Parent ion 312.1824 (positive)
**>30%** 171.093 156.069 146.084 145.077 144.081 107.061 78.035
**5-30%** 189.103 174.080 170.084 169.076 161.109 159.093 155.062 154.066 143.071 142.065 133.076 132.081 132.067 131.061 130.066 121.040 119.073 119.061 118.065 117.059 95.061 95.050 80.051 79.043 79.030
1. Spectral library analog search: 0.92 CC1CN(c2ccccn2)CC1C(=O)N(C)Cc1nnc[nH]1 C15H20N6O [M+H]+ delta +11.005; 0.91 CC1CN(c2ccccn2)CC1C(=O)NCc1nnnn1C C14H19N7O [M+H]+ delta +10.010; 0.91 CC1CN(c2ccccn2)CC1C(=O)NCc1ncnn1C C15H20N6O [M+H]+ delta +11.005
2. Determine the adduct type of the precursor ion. [M+H]+
3. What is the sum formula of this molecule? C17H21N5O
4. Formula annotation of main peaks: 171.093 C11H11N2+, 156.069 C10H8N2+, 146.084 C9H10N2+, 145.077 C9H9N2+, 144.081 C10H10N+, 119.061 C7H7N2+, 107.061 C6H7N2+, 78.035 C5H4N+
5. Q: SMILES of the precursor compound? CC1CN(c2ccccn2)CC1C(=O)NCCc1cnccn1
6. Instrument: Bruker timsTOF Pro 2
7. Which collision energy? 60 eV
8. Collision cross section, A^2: 172.6
